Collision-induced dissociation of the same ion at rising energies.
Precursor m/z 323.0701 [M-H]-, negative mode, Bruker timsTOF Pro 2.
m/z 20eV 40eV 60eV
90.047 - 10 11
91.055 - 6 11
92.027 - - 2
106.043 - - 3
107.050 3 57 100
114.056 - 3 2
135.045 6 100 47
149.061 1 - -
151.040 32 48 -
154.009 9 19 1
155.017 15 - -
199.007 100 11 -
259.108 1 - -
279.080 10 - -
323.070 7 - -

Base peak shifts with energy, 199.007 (C8H7O4S-) first, then 107.050 (C7H7O-) at the top of the ramp.
1. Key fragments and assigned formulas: 199.007 C8H7O4S-; 155.017 C7H7O2S-; 154.009 C7H6O2S-; 135.045 C8H7O2-; 107.050 C7H7O-; 91.055 C7H7-; 90.047 C7H6-
2. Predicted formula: C14H16N2O5S
3. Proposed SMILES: CCc1noc(C)c1NS(=O)(=O)c1ccc(C(=O)O)c(C)c1
